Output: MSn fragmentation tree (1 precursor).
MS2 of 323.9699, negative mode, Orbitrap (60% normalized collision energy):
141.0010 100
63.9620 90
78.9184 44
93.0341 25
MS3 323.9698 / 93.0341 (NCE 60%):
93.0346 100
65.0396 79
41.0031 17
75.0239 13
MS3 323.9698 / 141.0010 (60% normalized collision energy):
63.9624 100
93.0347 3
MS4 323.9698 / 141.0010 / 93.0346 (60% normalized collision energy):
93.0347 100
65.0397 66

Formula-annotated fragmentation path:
C13H11BrNO2S-, minus C7H6BrN gives C6H5O2S-, minus OS gives C6H5O-
Adduct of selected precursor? [M-H]-
Write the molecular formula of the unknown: C13H12BrNO2S
Which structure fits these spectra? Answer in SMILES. Cc1cc(Br)ccc1NS(=O)(=O)c1ccccc1
Name: N-(4-bromo-2-methylphenyl)benzenesulfonamide
